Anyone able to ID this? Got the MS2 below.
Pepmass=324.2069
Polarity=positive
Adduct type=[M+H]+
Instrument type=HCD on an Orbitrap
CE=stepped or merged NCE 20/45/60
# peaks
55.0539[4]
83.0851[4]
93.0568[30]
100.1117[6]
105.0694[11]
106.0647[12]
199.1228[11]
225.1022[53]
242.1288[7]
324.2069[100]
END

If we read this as [M+H]+, the neutral should be 324.2069 - 1.0073 = 323.1996 Da.
Even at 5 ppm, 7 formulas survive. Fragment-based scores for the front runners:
C20H25N3O -0.4 ppm, 100%
C10H23F2N9O +0.8 ppm, 83%
C12H27ClFN7 -1.3 ppm, 75%
With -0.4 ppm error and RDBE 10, C20H25N3O fits the fragments better than the alternatives.
Sub-formulas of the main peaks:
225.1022 C14H13N2O+, loss of C6H13N
199.1228 C13H15N2+, loss of C7H11NO
106.0647 C7H8N+, loss of C13H18N2O
105.0694 C8H9+, loss of C12H17N3O
93.0568 C6H7N+, loss of C14H19N2O
Which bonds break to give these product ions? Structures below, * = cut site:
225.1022 *C(=O)Nc1cccc(CCc2ccccn2)c1
199.1228 *Nc1cccc(CCc2ccccn2)c1
106.0647 *CCc1ccccn1
105.0694 *CCc1cccc(*)c1
Answer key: N-cyclohexyl-N'-{3-[2-(2-pyridinyl)ethyl]phenyl}urea (C20H25N3O); SMILES O=C(Nc1cccc(CCc2ccccn2)c1)NC1CCCCC1
